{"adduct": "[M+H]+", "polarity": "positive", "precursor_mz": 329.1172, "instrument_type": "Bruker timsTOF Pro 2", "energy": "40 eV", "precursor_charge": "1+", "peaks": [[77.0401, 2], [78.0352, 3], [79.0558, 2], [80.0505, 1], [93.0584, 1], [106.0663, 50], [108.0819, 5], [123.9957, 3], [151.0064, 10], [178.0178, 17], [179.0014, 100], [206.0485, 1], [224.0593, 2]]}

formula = C17H17ClN4O
smiles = CCN(C(=O)c1cc2cc(Cl)ccn2n1)C(C)c1cccnc1
